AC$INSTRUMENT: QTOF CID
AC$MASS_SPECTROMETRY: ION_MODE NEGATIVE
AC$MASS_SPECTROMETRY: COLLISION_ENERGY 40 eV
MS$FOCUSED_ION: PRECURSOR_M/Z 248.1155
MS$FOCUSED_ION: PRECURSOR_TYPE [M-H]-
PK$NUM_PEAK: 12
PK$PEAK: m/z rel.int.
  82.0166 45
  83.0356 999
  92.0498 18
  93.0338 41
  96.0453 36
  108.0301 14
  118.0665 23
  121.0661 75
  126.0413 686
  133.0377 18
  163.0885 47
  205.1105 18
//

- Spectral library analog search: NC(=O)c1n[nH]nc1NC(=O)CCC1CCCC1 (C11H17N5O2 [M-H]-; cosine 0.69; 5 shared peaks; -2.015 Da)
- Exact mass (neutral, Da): 249.1226
- Possible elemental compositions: C11H15N5O2 (+0.8 ppm), C6H16ClN9 (+4.2 ppm), C9H20N3O3P (-5.8 ppm), C10H19NO6 (+6.2 ppm); 8 CHNOPSFCl formulas within 10 ppm
- Formula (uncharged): C11H15N5O2
- Fragment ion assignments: 126.0413 C3H4N5O-, 121.0661 C8H9O-, 96.0453 C5H6NO-, 93.0338 C6H5O-, 83.0356 C2H3N4-
- Record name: 4-[2-(cyclohex-1-en-1-yl)acetamido]-1H-1,2,3-triazole-5-carboxamide
- Resolved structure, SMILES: NC(=O)c1[nH]nnc1NC(=O)CC1=CCCCC1
